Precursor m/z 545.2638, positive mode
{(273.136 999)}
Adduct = [2M+H]+
Formula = C14H16N4O2
Groups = lactam; aniline nitrogen; benzene ring
Smiles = CCc1noc(CNc2cccc3c2CCNC3=O)n1
Name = 5-{[(3-ethyl-1,2,4-oxadiazol-5-yl)methyl]amino}-1,2,3,4-tetrahydroisoquinolin-1-one
Instrument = Bruker timsTOF Pro 2
Collision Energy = 20 eV
Ccs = 214.8
